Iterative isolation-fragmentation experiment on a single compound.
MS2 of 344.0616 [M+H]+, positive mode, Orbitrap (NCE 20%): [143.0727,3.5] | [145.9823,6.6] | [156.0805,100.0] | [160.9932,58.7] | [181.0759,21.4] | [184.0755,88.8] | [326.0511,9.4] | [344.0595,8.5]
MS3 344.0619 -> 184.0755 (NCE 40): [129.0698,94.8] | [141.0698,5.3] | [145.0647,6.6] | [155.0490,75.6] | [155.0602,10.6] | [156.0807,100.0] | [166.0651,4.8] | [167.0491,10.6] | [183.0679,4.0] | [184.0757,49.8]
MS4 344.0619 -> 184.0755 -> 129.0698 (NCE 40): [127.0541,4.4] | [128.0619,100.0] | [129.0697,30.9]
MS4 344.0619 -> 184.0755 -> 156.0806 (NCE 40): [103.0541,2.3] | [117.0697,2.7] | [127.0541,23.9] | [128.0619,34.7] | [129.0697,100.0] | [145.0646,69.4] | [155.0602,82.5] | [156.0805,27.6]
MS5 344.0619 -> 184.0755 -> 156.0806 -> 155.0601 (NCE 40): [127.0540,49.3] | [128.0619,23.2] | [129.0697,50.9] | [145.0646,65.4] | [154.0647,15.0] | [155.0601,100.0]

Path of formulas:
C17H15ClN3OS+ -(C5H5ClN2S)-> C12H10NO+ -(C2HNO)-> C10H9+
C17H15ClN3OS+ -(C5H5ClN2S)-> C12H10NO+ -(CO)-> C11H10N+
Predicted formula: C17H14ClN3OS. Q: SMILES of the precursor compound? O=C(CNc1cccc2ccccc12)NN=Cc1ccc(Cl)s1.
